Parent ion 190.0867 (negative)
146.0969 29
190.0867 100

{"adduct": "[M-H]-", "formula": "C11H13NO2", "groups": "carboxylic acid; aniline nitrogen; benzene ring; pyrrolidine", "smiles": "c1ccccc1N1CCC(C(=O)O)C1", "instrument": "Orbitrap ID-X", "collision_energy": "NCE 20/30/60 merged"}
